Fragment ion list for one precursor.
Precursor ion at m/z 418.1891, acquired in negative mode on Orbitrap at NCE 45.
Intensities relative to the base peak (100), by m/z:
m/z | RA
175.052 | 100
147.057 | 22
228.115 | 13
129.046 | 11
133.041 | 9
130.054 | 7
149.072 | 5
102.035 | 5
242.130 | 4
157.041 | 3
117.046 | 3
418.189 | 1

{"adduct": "[M-H]-", "formula": "C23H25N5O3", "smiles": "CC(=O)Nc1ccc(NC(=O)Cn2nc(C(=O)N3CCCCC3)c3ccccc32)cc1", "name": "N-(4-ACETAMIDOPHENYL)-2-[3-(PIPERIDINE-1-CARBONYL)-1H-INDAZOL-1-YL]ACETAMIDE"}
